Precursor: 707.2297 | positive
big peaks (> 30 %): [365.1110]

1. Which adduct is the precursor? [2M+Na]+
2. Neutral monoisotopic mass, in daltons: 342.1216
3. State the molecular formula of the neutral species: C18H18N2O5
4. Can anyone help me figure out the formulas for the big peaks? 365.1110 C18H18N2NaO5+
5. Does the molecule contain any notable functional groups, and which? carboxylic acid, amide, benzene ring, pyridine, morpholine
6. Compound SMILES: O=C(O)CC1COCCN1C(=O)c1ccc(Oc2cccnc2)cc1
7. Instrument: Bruker timsTOF Pro 2
8. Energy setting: 20 eV
9. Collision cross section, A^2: 254.0
